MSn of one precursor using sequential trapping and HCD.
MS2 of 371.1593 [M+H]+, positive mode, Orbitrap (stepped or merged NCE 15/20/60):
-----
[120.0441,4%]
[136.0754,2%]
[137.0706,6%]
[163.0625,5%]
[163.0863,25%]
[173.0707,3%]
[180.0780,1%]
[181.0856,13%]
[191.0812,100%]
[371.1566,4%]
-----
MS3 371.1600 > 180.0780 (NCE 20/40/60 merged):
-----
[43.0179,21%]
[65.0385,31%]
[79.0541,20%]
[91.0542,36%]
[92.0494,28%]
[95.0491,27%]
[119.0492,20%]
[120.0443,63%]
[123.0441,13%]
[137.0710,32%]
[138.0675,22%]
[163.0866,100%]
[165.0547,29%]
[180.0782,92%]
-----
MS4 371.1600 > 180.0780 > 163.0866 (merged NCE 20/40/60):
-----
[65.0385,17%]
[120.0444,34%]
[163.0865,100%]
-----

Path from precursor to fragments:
C20H23N2O5+ -(C10H11N2O2)-> C10H12O3+
Formula	C20H22N2O5
Smiles	COc1ccc(C(=O)CCNc2ccc3c(c2)OC(C)C(=O)N3)cc1OC
Name	7-{[3-(3,4-dimethoxyphenyl)-3-oxopropyl]amino}-2-methyl-2H-1,4-benzoxazin-3(4H)-one
